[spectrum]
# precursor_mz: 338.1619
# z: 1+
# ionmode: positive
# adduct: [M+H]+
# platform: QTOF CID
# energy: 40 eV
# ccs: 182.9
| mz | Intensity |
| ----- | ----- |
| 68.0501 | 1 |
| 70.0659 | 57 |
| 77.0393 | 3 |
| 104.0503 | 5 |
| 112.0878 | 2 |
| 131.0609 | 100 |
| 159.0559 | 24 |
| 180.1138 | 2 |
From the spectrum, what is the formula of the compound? C18H19N5O2. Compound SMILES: O=C(Cc1n[nH]c2ccccc12)N1CCCC1c1noc(C2CC2)n1. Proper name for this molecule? 1-[2-(5-cyclopropyl-1,2,4-oxadiazol-3-yl)pyrrolidin-1-yl]-2-(1H-indazol-3-yl)ethan-1-one.
